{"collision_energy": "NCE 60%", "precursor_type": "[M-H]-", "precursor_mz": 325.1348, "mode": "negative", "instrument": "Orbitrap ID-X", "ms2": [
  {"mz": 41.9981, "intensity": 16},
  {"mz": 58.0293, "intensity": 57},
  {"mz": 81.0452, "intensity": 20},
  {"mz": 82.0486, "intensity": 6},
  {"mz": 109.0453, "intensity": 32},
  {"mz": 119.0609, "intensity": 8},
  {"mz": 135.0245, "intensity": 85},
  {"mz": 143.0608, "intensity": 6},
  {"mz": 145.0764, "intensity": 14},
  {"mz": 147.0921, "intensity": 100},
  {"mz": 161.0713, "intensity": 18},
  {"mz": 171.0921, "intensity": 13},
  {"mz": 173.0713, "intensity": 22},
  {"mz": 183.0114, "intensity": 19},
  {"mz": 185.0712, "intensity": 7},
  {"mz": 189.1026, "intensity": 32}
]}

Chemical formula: C19H19FN2O2
Formula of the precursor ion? C19H18FN2O2-
Structurally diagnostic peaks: 41.9981 = cyanate
What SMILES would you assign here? CC(=O)Nc1cccc2c1CCCN2C(=O)Cc1cccc(F)c1
